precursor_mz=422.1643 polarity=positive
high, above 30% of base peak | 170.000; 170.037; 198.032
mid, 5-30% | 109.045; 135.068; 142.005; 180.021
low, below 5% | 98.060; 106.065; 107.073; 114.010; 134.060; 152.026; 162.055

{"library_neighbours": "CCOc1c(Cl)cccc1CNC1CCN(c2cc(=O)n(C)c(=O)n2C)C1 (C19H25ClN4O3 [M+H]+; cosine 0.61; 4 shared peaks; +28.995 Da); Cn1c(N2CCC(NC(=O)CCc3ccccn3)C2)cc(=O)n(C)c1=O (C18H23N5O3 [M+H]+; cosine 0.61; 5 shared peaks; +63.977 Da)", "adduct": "[M+H]+", "candidate_formulas": "C21H25ClFN3O3 (+0.4 ppm), C20H17F2N9 (-1.1 ppm), C11H23ClF3N9O3 (+1.4 ppm), C13H22F2N9O3P (+4.5 ppm), C16H28ClN5O4S (+4.7 ppm); 76 CHNOPSFCl formulas within 5 ppm", "formula": "C21H25ClFN3O3", "diagnostic_ions": "109.045 = fluorobenzyl", "class": "Phenol ethers / Aminophenyl ethers", "name": "Mosapride", "smiles": "CCOc1cc(N)c(Cl)cc1C(=O)NCC1CN(Cc2ccc(F)cc2)CCO1", "instrument": "Orbitrap ID-X", "collision_energy": "60% (normalized)"}
